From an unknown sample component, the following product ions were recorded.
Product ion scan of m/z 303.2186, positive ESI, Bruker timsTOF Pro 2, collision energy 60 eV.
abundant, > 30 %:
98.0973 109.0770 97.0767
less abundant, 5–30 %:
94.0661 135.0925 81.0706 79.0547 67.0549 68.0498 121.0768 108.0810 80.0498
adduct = [M+H]+
formula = C17H26N4O
smiles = Cc1n[nH]c(C)c1C1CCCCCN1C(=O)NC1CC=CC1
name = N-(cyclopent-3-en-1-yl)-2-(3,5-dimethyl-1H-pyrazol-4-yl)azepane-1-carboxamide
